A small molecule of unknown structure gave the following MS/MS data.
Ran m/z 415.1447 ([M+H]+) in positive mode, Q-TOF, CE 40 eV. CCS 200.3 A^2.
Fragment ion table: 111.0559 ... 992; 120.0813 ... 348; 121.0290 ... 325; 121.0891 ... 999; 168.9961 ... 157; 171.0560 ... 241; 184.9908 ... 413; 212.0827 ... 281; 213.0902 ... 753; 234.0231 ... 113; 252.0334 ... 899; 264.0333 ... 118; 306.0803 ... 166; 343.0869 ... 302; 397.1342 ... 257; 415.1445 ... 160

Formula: C20H22N4O4S
Smiles: Cc1nccc(NC(=O)c2cccc(S(=O)(=O)N3CC4CC5CC4C3C5O)c2)n1
Name: 3-({2-hydroxy-4-azatricyclo[4.2.1.0,3,7]nonan-4-yl}sulfonyl)-N-(2-methylpyrimidin-4-yl)benzamide
